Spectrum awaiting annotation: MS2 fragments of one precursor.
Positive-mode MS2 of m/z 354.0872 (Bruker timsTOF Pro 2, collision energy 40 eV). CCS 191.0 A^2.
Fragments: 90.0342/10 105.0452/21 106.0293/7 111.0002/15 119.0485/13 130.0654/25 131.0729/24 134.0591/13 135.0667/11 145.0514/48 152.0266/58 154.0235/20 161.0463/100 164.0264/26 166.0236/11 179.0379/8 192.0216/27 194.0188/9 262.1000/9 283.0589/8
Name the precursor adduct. [M+H]+
Parent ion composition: C16H13ClN7O+
Assign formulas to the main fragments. 161.0463 C7H5N4O+, 145.0514 C7H5N4+, 135.0667 C6H7N4+, 111.0002 C6H4Cl+
Determine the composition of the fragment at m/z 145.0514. C7H5N4+
Molecular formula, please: C16H12ClN7O
What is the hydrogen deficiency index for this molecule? 14
Elucidated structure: Cc1c(C(=O)Nc2ccc3[nH]nnc3c2)nnn1-c1ccccc1Cl
